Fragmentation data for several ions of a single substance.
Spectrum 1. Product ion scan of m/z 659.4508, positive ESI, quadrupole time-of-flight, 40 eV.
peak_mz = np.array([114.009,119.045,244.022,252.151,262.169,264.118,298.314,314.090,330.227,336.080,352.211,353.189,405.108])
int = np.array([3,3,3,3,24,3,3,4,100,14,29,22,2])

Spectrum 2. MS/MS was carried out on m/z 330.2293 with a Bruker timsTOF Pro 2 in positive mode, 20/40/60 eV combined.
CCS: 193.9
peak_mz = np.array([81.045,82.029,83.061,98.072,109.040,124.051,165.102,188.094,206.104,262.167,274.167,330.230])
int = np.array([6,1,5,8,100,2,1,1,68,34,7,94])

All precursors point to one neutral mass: 329.2218 from 659.4508 as [2M+H]+; 329.2220 from 330.2293 as [M+H]+.
Neutral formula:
C18H27N5O
Formula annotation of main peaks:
from the [2M+H]+ precursor, 330.227 C18H28N5O+, 262.169 C13H20N5O+
Structure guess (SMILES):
Cc1c(NC(=O)c2cnn(C(C)(C)C)c2C)cnn1C1CCCC1
